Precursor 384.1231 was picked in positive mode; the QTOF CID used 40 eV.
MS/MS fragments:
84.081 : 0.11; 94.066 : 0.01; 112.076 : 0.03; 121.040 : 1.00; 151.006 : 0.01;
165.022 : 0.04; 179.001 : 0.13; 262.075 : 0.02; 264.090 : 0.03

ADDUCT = [M+H]+
FORMULA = C19H18ClN5O2
SMILES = O=C(Nc1cccnc1)N1CCCC(c2nc(-c3ccc(Cl)cc3)no2)C1
